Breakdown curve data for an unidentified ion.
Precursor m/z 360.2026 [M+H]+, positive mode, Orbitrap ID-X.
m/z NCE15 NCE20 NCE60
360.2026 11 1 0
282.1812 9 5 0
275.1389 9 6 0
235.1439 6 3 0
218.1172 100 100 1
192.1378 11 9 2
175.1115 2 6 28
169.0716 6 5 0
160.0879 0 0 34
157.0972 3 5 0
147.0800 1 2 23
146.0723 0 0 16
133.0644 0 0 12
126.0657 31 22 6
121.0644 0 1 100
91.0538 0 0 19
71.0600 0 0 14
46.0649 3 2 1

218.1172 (C13H16NO2+) dominates at low energy and 121.0644 (C8H9O+) at high energy.
- Exercise: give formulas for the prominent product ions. 218.1172 C13H16NO2+, 192.1378 C12H18NO+, 175.1115 C12H15O+, 147.0800 C10H11O+, 133.0644 C9H9O+, 126.0657 C5H8N3O+, 121.0644 C8H9O+, 91.0538 C7H7+
- Anyone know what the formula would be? C18H25N5O3
- Structure, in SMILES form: COc1cccc(C2CCN(C(=O)NCc3nc(N(C)C)no3)CC2)c1
